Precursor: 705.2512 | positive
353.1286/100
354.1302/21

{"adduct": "[2M+H]+", "formula": "C15H20N4O4S", "instrument": "Bruker timsTOF Pro 2", "collision_energy": "40 eV", "ccs": "254.1"}
